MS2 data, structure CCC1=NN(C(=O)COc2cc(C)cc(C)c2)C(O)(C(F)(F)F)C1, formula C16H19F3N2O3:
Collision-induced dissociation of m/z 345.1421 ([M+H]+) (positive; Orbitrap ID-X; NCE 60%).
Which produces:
• 105.069;100
• 123.080;75
• 135.080;43
• 133.076;33
• 79.054;30
• 123.024;28
• 107.085;26
• 145.057;22
• 91.054;12
• 165.063;12
• 98.059;11
• 163.067;11
